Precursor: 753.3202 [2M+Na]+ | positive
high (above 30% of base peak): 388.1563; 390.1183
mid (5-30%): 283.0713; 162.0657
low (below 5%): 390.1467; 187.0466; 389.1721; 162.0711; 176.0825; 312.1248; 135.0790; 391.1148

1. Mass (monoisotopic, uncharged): 365.1661
2. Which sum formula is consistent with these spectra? C19H27NO4S
3. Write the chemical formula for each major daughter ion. 388.1563 C19H27NNaO4S+; 162.0657 C8H11NaO2+
4. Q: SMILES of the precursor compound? CCc1ccc(C(=O)N2CCC(OCC3CC3)CC2)cc1S(C)(=O)=O
5. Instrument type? Bruker timsTOF Pro 2
6. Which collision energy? 60 eV
7. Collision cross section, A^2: 282.8
